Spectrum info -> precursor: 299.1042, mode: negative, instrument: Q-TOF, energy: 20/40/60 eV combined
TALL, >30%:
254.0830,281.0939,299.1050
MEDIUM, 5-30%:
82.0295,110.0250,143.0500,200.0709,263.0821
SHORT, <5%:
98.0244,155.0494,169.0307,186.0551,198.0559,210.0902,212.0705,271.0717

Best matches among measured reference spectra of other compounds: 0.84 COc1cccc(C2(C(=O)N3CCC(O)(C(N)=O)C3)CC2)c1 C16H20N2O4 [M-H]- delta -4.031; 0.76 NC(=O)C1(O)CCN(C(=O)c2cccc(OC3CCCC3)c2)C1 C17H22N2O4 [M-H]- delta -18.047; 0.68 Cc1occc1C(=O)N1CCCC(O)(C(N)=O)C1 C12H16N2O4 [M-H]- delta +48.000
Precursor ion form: [M-H]-
Neutral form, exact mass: 300.1110
What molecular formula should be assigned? C16H16N2O4
Fragment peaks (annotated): 281.0939 C16H13N2O3-; 263.0821 C16H11N2O2-; 254.0830 C15H12NO3-; 143.0500 C10H7O-; 110.0250 C5H4NO2-
Annotated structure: NC(=O)C1(O)CCN(C(=O)c2ccc(-c3ccccc3)o2)C1
